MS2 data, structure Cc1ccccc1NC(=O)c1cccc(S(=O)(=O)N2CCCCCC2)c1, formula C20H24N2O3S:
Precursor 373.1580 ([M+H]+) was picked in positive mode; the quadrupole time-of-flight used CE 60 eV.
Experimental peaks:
m/e|Relative intensity
70.0667|56
76.0318|67
77.0397|312
84.0820|43
91.0555|86
92.0267|96
93.0340|116
98.0978|267
104.0266|219
105.0343|1000
106.0661|45
115.0552|83
120.0213|110
121.0291|255
142.0660|49
162.1282|86
168.9957|143
170.0606|390
184.0761|114
190.1230|193
CCS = 196.5
